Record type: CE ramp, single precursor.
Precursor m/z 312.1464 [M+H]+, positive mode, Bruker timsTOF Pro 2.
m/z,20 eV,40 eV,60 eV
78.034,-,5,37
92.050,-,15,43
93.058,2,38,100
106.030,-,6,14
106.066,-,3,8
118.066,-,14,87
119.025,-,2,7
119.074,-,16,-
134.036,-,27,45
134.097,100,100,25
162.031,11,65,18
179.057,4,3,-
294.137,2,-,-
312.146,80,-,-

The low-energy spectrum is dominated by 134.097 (C9H12N+), the high-energy spectrum by 93.058 (C6H7N+).
{"fragments": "162.031 C7H4N3O2+, 134.097 C9H12N+, 134.036 C6H4N3O+, 119.074 C8H9N+, 118.066 C8H8N+, 93.058 C6H7N+, 92.050 C6H6N+, 78.034 C5H4N+", "formula": "C16H17N5O2", "smiles": "CCCC(NC(=O)c1ccc2n[nH]c(=O)n2c1)c1ccccn1"}
